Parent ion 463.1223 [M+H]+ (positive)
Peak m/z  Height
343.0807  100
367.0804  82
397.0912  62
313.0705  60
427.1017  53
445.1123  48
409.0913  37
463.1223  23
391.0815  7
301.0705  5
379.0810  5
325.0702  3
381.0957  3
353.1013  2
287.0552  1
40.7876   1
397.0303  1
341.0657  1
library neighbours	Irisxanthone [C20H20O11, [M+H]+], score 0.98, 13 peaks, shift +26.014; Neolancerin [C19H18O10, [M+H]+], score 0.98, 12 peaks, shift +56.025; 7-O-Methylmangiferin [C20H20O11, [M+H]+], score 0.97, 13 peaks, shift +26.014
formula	C22H22O11
neutral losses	H4O2 (two waters) to 427.1017
np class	Shikimates and Phenylpropanoids; Flavonoids
groups	phenol, alcohol, methoxy, benzene ring
name	Isoscoparin
smiles	COc1cc(-c2cc(=O)c3c(O)c(C4OC(CO)C(O)C(O)C4O)c(O)cc3o2)ccc1O
instrument	Orbitrap ID-X
collision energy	NCE 20%
